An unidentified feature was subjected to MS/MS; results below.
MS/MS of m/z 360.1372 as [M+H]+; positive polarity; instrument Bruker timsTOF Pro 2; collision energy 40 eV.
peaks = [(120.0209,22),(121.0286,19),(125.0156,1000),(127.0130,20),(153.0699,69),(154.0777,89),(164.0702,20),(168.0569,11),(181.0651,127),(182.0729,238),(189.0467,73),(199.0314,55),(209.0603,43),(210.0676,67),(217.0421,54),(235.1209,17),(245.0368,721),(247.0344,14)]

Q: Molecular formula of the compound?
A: C20H22ClNO3
Q: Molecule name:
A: 3-[(4-chlorophenyl)methoxy]-N-methyl-N-[(oxolan-3-yl)methyl]benzamide
Q: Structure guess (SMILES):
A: C1OCCC1CN(C)C(=O)c1cccc(OCc2ccc(Cl)cc2)c1
